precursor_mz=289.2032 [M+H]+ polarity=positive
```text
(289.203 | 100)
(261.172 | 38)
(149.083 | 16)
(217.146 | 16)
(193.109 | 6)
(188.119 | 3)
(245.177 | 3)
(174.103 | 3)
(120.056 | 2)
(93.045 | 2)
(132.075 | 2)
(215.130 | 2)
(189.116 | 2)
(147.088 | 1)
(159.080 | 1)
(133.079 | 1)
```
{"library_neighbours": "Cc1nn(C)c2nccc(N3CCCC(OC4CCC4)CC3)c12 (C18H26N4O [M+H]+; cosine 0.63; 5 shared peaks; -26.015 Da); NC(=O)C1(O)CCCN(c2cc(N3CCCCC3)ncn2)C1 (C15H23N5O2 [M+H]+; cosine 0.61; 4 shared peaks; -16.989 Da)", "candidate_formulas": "C13H25FN4O2 (-0.8 ppm), C16H24N4O (+3.2 ppm), C15H29ClN2O (-3.2 ppm), C16H32S2 (+4.8 ppm), C9H21FN10 (+8.5 ppm); 9 CHNOPSFCl formulas within 10 ppm", "formula": "C16H24N4O", "precursor_ion": "C16H25N4O+", "smiles": "c1cc(N2CCC3(CCC3)CC2)nc(N2CCOCC2)n1", "instrument": "Bruker timsTOF Pro 2", "collision_energy": "20/40/60 eV combined", "ccs": "172.2"}
